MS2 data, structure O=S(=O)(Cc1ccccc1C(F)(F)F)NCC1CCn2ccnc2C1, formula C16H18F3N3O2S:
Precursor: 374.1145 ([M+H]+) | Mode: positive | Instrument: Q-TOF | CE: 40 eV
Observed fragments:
strong (>30%): 121.077 374.116
medium (5-30%): 83.062 135.092 151.111 159.043 198.070 310.154
weak (<5%): 150.104
